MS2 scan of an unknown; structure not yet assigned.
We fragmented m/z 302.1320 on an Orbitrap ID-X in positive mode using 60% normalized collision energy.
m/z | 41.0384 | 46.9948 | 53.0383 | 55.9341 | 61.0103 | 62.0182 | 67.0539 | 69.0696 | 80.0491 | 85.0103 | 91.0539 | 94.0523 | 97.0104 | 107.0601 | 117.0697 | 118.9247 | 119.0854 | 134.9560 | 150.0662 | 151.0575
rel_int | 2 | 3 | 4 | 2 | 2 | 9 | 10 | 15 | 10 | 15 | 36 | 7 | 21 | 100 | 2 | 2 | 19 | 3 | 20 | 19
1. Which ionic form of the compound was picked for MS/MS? [M+H]+
2. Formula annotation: C16H19N3OS
3. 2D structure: O=C(NCCc1cncnc1)C1(c2cccs2)CCCC1
